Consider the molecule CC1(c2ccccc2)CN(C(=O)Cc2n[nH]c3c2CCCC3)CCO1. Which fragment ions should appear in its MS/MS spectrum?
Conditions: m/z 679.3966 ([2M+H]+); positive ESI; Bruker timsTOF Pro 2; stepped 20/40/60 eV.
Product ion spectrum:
[
135.0925 [3] C8H11N2+
160.1126 [4] C11H14N+
163.0880 [3] C9H11N2O+
178.1237 [6] C11H16NO+
322.1927 [22] C20H24N3O+
340.2029 [100] C20H26N3O2+
]
